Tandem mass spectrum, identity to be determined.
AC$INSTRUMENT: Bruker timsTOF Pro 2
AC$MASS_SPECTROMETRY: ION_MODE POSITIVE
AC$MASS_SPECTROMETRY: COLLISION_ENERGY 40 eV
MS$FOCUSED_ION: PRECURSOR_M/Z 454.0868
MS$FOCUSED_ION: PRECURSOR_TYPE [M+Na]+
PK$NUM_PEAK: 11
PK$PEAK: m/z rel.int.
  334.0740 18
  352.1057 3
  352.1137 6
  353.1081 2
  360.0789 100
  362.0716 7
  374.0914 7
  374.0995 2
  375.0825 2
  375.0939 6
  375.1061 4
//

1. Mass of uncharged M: 431.0973
2. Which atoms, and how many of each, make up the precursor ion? C20H21N3NaO4S2+
3. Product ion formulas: 375.1061 C18H21N3O2S2+; 374.0914 C19H17N3NaO2S+; 360.0789 C18H15N3NaO2S+; 352.1137 C19H18N3O2S+
4. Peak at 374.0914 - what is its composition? C19H17N3NaO2S+
5. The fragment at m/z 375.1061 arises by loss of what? C2NaO2
6. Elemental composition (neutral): C20H21N3O4S2
7. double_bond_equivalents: 12
8. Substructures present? amide, aniline nitrogen, sulfonamide, benzene ring, furan, thiazole
9. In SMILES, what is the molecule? CC1Cc2cc(-c3csc(CC(=O)NCc4ccco4)n3)ccc2N1S(C)(=O)=O
